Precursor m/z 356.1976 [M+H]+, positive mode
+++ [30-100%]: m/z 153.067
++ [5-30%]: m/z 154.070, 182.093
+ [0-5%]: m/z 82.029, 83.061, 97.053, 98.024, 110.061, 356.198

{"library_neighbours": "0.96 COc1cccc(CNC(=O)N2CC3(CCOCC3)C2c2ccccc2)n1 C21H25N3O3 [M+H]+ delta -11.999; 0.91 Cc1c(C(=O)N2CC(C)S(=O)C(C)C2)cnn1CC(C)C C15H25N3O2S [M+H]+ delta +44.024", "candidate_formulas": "C20H25N3O3 (+2.1 ppm), C17H32ClF2NS (-2.5 ppm), C17H29ClF3NO (+3.8 ppm), C15H34ClN3S2 (+5.8 ppm), C18H24F3N3O (+8.9 ppm); 42 CHNOPSFCl formulas within 10 ppm", "formula": "C20H25N3O3", "precursor_ion": "C20H26N3O3+", "smiles": "Cc1cc(CCNC(=O)N2CC3(CCOCC3)C2c2ccccc2)on1", "name": "N-[2-(3-methyl-1,2-oxazol-5-yl)ethyl]-1-phenyl-7-oxa-2-azaspiro[3.5]nonane-2-carboxamide", "instrument": "Bruker timsTOF Pro 2", "collision_energy": "20/40/60 eV combined", "ccs": "185.1"}
